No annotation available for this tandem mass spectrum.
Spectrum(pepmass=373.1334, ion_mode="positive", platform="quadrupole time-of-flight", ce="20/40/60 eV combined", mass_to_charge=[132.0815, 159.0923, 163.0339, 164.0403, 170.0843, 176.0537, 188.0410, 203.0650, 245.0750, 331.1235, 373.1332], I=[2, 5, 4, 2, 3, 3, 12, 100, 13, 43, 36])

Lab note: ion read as [M+H]+, so M = 373.1334 - 1.0073 = 372.1261 Da.
Elemental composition C18H20N4O3S (+1.4 ppm, RDBE 11), picked from 111 formulas within 10 ppm.
Proposed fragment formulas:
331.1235 C16H19N4O2S+, loss of ketene (C2H2O)
245.0750 C13H13N2OS+, loss of C5H8N2O2
203.0650 C11H11N2S+, loss of C7H10N2O3
188.0410 C10H8N2S+, loss of C8H13N2O3
Portions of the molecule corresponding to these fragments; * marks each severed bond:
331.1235 *N(c1ccc(C)cc1)c1nc(Cn2c(C(C)C)noc2=O)cs1
245.0750 *Cc1csc(N(C(C)=O)c2ccc(C)cc2)n1
203.0650 *Cc1csc(N(*)c2ccc(C)cc2)n1
188.0410 *c1csc(N(*)c2ccc(C)cc2)n1
Formula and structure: C18H20N4O3S; CC(=O)N(c1ccc(C)cc1)c1nc(Cn2c(C(C)C)noc2=O)cs1
